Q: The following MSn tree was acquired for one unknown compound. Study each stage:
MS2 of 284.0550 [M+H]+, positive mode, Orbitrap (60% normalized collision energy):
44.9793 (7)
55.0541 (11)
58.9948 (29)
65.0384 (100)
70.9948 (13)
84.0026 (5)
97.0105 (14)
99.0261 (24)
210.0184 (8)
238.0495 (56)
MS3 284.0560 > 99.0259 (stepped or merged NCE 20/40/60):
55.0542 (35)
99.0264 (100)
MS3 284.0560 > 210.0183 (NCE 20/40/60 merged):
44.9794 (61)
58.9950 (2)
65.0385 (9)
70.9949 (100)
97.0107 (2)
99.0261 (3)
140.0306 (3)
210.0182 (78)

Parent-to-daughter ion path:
C13H12F2NO2S+ -(C3H6O2)-> C10H6F2NS+
1. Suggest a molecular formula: C13H11F2NO2S
2. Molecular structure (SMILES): CC(C)(C(=O)O)c1csc(-c2cc(F)ccc2F)n1
